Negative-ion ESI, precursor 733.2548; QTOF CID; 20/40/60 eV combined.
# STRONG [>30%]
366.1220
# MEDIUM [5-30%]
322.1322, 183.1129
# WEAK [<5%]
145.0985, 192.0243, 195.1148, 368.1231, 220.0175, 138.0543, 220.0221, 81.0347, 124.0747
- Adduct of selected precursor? [2M-H]-
- Assigned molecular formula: C17H22ClN3O4
- What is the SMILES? CN(C)CCN(CC(=O)O)C(=O)C1CC(=O)N(c2ccccc2Cl)C1
